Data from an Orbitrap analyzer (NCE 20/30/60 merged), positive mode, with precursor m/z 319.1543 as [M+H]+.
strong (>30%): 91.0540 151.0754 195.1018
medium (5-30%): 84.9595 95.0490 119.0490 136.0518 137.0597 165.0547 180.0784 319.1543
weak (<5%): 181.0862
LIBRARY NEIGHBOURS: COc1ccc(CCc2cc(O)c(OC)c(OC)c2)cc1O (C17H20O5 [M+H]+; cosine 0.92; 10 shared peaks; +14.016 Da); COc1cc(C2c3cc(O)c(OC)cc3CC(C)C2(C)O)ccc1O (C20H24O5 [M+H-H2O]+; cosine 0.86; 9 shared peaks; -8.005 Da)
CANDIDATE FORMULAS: C18H22O5 (+0.9 ppm), C11H22N6O3S (-1.2 ppm), C12H23N4O4P (+4.2 ppm); 21 CHNOPSFCl formulas within 5 ppm
FORMULA: C18H22O5
DIAGNOSTIC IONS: 91.0540 = benzyl/tropylium
RDBE: 8
CLASS: Phenylpropanoids and polyketides / Stilbenes
NAME: Erianin
SMILES: O(C)c1c(OC)cc(CCc2ccc(OC)c(O)c2)cc1OC
REPORTED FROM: Dendrobium chrysotoxum, Dendrobium thyrsiflorum, Dendrobium officinale
